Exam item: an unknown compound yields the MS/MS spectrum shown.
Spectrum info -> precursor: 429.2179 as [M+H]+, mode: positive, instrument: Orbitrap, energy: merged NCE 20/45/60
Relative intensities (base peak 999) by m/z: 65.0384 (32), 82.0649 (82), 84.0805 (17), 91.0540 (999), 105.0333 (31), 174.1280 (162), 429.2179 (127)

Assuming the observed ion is [M+H]+, M is 429.2179 - 1.0073 = 428.2106 Da.
A 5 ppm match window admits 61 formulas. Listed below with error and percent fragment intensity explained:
C20H28N8OS -0.1 ppm, 100%
C21H34Cl2N4O -0.8 ppm, 100%
C24H29FN2O4 -1.2 ppm, 100%
C27H28N2O3 +1.5 ppm, 100%
C17H26F2N8O3 +2.4 ppm, 100%
Fragment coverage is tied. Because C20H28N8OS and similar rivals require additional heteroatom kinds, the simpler C27H28N2O3 is chosen (+1.5 ppm; RDBE 15).
Reading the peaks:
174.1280 C12H16N+, loss of C15H13NO3
105.0333 C7H5O+, loss of C20H24N2O2; benzoyl
91.0540 C7H7+, loss of C20H22N2O3; benzyl/tropylium
82.0649 C5H8N+, loss of C22H21NO3
65.0384 C5H5+, loss of C22H24N2O3
It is AdipoRon, C27H28N2O3; SMILES string C(c1ccccc1)N1CCC(NC(=O)COc2ccc(C(=O)c3ccccc3)cc2)CC1.
Class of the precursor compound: Benzenoids > Benzene and substituted derivatives > Benzophenones
